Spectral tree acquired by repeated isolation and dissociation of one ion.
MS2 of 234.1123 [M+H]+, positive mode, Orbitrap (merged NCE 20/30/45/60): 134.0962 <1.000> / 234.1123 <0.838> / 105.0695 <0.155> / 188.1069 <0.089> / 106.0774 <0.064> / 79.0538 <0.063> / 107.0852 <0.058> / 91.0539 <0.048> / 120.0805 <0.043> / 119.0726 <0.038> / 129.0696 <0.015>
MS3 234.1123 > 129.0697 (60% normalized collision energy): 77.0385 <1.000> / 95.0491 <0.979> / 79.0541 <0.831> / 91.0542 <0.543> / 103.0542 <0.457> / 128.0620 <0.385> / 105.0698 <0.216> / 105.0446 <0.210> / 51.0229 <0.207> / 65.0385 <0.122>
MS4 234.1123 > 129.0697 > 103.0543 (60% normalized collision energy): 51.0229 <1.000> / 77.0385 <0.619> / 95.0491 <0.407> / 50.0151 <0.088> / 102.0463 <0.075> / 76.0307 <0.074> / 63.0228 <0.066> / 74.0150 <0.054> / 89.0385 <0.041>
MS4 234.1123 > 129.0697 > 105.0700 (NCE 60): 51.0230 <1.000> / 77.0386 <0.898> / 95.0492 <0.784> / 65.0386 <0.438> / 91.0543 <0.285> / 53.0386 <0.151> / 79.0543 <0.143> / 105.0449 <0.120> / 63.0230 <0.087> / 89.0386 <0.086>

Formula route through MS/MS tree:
C13H16NO3+ -(C3H7NO3)-> C10H9+ -(C2H2)-> C8H7+
C13H16NO3+ -(C3H7NO3)-> C10H9+ -(C2)-> C8H9+
Neutral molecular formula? C13H15NO3. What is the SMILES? Cc1ccc(N2CC(C(=O)O)CC2=O)cc1C.
